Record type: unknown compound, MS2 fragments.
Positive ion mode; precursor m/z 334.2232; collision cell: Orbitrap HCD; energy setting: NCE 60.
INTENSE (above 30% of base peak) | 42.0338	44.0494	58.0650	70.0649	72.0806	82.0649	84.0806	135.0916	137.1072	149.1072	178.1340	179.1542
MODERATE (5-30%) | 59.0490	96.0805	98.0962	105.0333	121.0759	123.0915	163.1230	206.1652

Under [M+H]+, neutral M equals 334.2232 - 1.0073 = 333.2159 Da.
Note: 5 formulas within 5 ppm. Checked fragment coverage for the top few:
C17H35NOS2 -0.2 ppm, 58%
C12H28ClN9 +0.9 ppm, 70%
C17H27N5O2 -1.7 ppm, 100%
C12H27F4N5O +2.3 ppm, 23%
C16H31NO6 +2.4 ppm, 58%
Result: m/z 59.0490 explained (C3H7O+, C17H27N5O2); not explained (C12H28ClN9).
Best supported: C17H27N5O2, mass error -1.7 ppm, RDBE 7.
Fragments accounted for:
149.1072 C9H13N2+, loss of C8H15N3O2
137.1072 C8H13N2+, loss of C9H15N3O2
135.0916 C8H11N2+, loss of C9H17N3O2
84.0806 C5H10N+, loss of C12H18N4O2
72.0806 C4H10N+, loss of C13H18N4O2
70.0649 C4H8N+, loss of C13H20N4O2
58.0650 C3H8N+, loss of C14H20N4O2
Compound: COC(C)c1noc(CN2CCCN(C3CCC(C#N)C3)CC2)n1; Formula: C17H27N5O2
